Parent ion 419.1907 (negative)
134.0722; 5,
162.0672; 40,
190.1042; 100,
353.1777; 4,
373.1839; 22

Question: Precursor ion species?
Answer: [M+HCOO]-
Question: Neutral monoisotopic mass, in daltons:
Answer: 374.1918
Question: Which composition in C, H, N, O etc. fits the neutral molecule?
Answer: C20H24F2N4O
Question: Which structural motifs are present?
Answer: amide, benzene ring, aryl fluoride
Question: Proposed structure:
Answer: Cc1nnc2n1CC(C(=O)NCC1(c3cccc(F)c3F)CCCC1)CC2
Question: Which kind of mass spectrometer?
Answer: Bruker timsTOF Pro 2
Question: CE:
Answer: 20/40/60 eV combined
Question: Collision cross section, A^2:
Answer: 192.9
